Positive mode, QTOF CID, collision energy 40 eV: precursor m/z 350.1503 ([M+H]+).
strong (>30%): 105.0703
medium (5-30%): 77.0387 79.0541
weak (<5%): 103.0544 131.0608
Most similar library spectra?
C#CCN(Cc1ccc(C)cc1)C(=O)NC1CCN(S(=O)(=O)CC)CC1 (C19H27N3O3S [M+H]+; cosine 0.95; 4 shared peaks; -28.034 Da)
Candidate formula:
C20H19N3O3
What's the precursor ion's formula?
C20H20N3O3+
Exercise: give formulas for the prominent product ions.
131.0608 C8H7N2+, 105.0703 C8H9+, 103.0544 C8H7+, 79.0541 C6H7+, 77.0387 C6H5+
Translate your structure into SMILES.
COC(=O)CN(Cc1ccccc1C)C(=O)c1cnc2ccccc2n1
